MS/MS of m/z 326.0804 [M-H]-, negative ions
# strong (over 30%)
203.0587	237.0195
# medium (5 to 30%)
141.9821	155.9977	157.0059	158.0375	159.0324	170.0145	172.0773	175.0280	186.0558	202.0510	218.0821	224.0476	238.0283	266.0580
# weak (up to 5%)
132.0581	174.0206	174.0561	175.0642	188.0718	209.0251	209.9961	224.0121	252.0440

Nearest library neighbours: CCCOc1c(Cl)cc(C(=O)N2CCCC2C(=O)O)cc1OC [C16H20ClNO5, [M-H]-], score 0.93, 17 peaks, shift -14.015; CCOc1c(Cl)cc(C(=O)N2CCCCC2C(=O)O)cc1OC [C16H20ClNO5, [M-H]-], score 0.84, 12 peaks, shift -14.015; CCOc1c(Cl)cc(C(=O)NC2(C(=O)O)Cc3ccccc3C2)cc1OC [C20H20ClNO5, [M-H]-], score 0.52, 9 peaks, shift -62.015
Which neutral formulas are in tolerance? C15H18ClNO5 (+1.0 ppm), C12H20F2NO3PS (+2.2 ppm), C17H17N3S2 (+3.9 ppm), C9H18F4NO5P (+5.5 ppm), C14H19ClN3O2P (-8.1 ppm); 69 CHNOPSFCl formulas within 10 ppm
Composition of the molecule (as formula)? C15H18ClNO5
Deduced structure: CCOc1c(Cl)cc(C(=O)N2CCCC2C(=O)O)cc1OC
Which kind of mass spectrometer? Bruker timsTOF Pro 2
Energy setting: 40 eV
Collision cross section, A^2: 246.1
